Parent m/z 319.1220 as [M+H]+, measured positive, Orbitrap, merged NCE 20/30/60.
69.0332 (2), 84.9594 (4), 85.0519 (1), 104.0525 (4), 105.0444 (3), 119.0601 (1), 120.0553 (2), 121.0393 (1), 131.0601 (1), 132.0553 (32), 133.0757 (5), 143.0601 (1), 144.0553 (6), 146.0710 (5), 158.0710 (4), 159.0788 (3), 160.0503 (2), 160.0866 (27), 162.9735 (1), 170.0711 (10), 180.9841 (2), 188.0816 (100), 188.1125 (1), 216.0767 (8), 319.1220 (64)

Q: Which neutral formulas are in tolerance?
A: C15H18N4O2S (-1.0 ppm), C15H15F5N2 (-2.6 ppm), C10H21F2N2O5P (-2.8 ppm), C8H21ClFN6O2P (+3.5 ppm), C17H19ClN2O2 (+3.8 ppm); 28 CHNOPSFCl formulas within 5 ppm
Q: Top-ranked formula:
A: C15H18N4O2S
Q: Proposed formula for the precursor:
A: C15H19N4O2S+
Q: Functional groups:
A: amide; nitrile; thioether; pyridine; morpholine
Q: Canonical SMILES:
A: C1C(C(=O)N2CCSCC2)OCCN1c1ncccc1C#N
